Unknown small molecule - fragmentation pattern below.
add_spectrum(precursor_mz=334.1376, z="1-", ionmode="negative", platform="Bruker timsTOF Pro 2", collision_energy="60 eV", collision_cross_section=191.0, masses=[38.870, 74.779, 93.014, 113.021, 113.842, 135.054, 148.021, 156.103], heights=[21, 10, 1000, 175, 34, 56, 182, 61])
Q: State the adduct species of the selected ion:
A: [M-H]-
Q: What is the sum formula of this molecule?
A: C17H19F2N3O2
Q: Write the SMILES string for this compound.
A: c1(CNC(=O)c2c3c(nn2C)C(C)OC(C)C3)cc(F)ccc1F
